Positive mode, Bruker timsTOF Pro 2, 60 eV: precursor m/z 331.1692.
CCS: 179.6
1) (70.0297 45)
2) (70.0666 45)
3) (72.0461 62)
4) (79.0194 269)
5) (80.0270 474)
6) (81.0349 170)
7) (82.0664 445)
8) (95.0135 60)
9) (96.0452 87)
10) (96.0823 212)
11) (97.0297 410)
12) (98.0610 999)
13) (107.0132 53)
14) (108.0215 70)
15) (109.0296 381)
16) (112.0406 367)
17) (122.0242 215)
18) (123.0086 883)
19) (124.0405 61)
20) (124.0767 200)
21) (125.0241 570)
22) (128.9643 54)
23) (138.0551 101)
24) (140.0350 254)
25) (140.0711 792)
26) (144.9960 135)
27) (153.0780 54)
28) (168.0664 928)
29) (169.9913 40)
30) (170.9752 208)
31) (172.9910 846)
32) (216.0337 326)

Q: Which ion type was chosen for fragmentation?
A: [M+H]+
Q: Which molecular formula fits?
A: C15H26N2O4S
Q: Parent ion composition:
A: C15H27N2O4S+
Q: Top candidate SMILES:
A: CCN(C(=O)c1cc(S(=O)(=O)N(C)C)c(C)o1)C(C)C(C)C
